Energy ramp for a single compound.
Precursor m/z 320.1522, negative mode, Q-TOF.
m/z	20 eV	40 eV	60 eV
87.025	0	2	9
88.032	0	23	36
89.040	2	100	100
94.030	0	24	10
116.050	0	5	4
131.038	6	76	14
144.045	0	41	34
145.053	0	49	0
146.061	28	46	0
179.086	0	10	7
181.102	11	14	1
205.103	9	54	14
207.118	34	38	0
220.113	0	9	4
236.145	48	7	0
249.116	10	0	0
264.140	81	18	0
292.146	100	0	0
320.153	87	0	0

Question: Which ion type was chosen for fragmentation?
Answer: [M-H]-
Question: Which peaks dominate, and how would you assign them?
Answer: 236.145 C17H18N-; 146.061 C9H8NO-; 145.053 C7H5N4-; 144.045 C9H6NO-; 89.040 C7H5-; 88.032 C7H4-
Question: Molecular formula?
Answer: C18H19N5O
Question: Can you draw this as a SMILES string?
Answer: Cc1ccc(CN(C)C(=O)c2ccc(-c3nnn[nH]3)cc2)c(C)c1
